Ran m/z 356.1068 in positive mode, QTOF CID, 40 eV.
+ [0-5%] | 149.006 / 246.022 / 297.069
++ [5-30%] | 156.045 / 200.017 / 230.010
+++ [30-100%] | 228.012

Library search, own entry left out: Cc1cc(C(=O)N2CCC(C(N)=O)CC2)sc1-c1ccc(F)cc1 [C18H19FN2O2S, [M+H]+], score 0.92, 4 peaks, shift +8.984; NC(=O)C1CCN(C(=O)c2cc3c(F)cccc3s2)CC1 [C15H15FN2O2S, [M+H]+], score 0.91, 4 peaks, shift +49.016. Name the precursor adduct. [M+H]+. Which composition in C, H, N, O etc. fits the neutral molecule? C18H17N3O3S. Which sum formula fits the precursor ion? C18H18N3O3S+. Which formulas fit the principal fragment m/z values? 228.012 C12H6NO2S+, 200.017 C11H6NOS+. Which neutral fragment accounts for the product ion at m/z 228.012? C6H12N2O. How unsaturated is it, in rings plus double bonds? 12. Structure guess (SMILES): CNC(=O)C1CCCN1C(=O)c1csc(-c2cc3ccccc3o2)n1.
